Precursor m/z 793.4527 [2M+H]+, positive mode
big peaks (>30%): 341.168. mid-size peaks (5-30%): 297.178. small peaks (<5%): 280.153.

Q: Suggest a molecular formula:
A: C21H30F2N2O3
Q: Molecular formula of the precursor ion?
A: C42H61F4N4O6+
Q: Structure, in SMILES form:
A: CC(C)(C)OC(=O)NC1CCN(C(=O)CCc2cc(F)ccc2F)CC1(C)C
Q: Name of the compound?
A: tert-butyl N-{1-[3-(2,5-difluorophenyl)propanoyl]-3,3-dimethylpiperidin-4-yl}carbamate
Q: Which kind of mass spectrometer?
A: Bruker timsTOF Pro 2
Q: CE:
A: 40 eV
Q: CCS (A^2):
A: 290.8
